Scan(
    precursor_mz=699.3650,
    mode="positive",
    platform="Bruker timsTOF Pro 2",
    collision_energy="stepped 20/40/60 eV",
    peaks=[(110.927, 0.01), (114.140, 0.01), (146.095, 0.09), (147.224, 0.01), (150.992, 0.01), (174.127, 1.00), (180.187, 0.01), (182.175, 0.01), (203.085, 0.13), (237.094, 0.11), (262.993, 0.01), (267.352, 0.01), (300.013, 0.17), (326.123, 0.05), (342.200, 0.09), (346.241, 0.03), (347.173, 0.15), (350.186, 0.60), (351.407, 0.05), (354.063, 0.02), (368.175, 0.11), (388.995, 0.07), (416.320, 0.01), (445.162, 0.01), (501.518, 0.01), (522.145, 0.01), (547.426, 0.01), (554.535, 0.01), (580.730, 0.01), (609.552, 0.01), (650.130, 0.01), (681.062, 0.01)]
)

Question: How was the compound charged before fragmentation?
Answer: [2M+H]+
Question: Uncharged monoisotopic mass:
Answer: 349.1790
Question: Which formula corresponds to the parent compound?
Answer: C21H23N3O2
Question: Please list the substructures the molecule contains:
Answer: methoxy, aniline nitrogen, benzene ring
Question: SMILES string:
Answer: c1cc(OC)ccc1-c1nnc(C(C)Nc2cccc3c2CCCC3)o1
